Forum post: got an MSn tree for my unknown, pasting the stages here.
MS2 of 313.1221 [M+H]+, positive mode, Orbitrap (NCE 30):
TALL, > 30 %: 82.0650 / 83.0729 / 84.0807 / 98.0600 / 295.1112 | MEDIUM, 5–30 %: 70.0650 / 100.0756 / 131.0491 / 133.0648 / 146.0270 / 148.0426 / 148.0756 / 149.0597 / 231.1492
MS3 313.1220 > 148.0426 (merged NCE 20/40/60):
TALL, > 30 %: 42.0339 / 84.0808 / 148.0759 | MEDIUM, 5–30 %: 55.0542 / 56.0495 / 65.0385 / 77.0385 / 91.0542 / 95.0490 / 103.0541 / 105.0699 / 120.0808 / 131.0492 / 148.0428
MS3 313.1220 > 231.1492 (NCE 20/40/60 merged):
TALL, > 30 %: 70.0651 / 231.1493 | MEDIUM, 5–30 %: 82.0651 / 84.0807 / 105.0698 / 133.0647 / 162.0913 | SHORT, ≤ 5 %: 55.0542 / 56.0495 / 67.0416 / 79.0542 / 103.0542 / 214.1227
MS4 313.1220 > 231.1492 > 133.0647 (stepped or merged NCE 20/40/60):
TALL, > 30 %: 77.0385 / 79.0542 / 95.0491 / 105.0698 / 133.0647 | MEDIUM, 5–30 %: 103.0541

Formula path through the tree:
C14H21N2O4S+ -(C9H11NO2)-> C5H10NO2S+
FORMULA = C14H20N2O4S
SMILES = O=C(O)c1cccc(CCNS(=O)(=O)N2CCCCC2)c1
